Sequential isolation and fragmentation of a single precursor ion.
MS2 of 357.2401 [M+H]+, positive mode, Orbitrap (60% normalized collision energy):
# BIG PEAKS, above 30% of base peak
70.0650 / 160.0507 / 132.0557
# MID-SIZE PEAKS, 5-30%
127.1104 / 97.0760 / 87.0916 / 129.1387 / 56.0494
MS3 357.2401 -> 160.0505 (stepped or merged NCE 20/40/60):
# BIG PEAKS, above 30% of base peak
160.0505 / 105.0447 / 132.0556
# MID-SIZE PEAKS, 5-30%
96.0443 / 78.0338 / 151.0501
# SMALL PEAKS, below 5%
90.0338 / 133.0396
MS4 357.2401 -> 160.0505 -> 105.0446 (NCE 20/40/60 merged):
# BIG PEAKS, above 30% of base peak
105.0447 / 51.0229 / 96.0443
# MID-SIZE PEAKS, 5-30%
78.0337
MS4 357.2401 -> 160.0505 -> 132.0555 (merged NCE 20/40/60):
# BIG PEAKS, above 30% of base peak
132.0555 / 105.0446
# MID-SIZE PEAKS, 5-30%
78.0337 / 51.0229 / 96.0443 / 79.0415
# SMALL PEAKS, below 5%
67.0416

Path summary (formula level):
C19H29N6O+ -(C11H23N3)-> C8H6N3O+ -(C2HNO)-> C6H5N2+
C19H29N6O+ -(C11H23N3)-> C8H6N3O+ -(CO)-> C7H6N3+
Formula: C19H28N6O
Smiles: C1CN(C2CCN(C(=O)Nc3cnn4ccccc34)C2)CCN1C(C)C
